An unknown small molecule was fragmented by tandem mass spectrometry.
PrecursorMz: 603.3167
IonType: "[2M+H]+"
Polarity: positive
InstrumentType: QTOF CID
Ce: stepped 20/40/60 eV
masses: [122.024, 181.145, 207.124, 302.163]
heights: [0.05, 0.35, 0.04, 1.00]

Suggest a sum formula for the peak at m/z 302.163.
C15H20N5O2+
Assigned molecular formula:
C15H19N5O2
RDBE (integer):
9
Which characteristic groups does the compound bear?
amide; pyridine; piperidine
Structural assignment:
C1(c2nncn2CC)CCN(C(=O)c2ccc(O)nc2)CC1
